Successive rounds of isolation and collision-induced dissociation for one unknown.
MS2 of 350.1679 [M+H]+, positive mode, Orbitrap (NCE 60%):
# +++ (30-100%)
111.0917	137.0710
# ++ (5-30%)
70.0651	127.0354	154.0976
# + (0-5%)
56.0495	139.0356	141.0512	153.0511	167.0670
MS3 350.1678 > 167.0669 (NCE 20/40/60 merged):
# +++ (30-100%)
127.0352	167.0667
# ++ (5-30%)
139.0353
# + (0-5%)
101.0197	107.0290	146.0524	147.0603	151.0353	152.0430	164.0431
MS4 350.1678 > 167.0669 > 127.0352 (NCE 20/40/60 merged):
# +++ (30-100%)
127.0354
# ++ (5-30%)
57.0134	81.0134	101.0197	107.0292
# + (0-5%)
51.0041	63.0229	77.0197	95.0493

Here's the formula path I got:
C18H22F2N3O2+ -(C8H13N3O2)-> C10H9F2+ -(C3H4)-> C7H5F2+
Question: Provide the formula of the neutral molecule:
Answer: C18H21F2N3O2
Question: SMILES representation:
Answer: Cc1nn(C)c(C)c1C(=O)NC1(c2ccc(F)cc2F)CCOCC1
